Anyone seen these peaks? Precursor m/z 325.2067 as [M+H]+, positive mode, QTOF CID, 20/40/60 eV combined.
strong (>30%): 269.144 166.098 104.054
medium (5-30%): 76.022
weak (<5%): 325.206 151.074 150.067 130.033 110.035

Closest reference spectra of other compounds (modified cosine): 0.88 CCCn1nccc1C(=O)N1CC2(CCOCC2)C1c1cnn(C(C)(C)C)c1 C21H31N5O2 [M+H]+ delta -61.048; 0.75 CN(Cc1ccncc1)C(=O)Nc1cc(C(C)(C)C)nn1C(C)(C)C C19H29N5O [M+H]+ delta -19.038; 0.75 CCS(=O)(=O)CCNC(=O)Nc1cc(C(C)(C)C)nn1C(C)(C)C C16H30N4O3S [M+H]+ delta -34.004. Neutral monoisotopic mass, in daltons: 324.1984. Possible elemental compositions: C17H34Cl2O (+2.3 ppm), C16H28N4OS (+3.2 ppm), C13H26F2N4O3 (+6.6 ppm); 21 CHNOPSFCl formulas within 10 ppm. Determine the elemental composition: C16H28N4OS. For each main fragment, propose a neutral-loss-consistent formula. 269.144 C12H21N4OS+, 166.098 C8H12N3O+, 104.054 C4H10NS+, 76.022 C2H6NS+. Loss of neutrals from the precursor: C4H8 (butene) to 269.144. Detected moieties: urea, thioether, pyrazole. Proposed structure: N(C(=O)N1CCSCC1)c1cc(C(C)(C)C)nn1C(C)(C)C.
